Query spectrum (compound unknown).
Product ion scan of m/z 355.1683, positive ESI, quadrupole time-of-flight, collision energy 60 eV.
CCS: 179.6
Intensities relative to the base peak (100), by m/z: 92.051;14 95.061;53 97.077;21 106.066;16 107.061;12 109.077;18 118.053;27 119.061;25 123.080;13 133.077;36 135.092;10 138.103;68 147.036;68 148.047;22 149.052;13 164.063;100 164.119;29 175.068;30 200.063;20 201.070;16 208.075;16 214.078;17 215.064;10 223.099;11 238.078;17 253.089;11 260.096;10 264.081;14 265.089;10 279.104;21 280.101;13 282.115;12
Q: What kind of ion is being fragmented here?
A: [M+H]+
Q: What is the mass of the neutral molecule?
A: 354.1604
Q: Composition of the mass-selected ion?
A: C18H20FN6O+
Q: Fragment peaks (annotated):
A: 279.104 C16H12FN4+, 214.078 C12H9FN3+, 200.063 C11H7FN3+, 175.068 C10H8FN2+, 164.063 C8H7FN3+, 147.036 C8H4FN2+, 138.103 C7H12N3+, 97.077 C5H9N2+
Q: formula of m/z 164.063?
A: C8H7FN3+
Q: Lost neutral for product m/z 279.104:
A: C2H8N2O
Q: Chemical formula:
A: C18H19FN6O
Q: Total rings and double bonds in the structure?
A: 12
Q: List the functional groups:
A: lactam, aniline nitrogen, benzene ring, pyrazole, pyrimidine, aryl fluoride
Q: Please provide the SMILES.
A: CN1C(=O)CCC(Nc2ncnc3cccc(F)c23)C1c1ccnn1C
Q: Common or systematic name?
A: (5R,6R)-5-[(5-fluoroquinazolin-4-yl)amino]-1-methyl-6-(1-methyl-1H-pyrazol-5-yl)piperidin-2-one
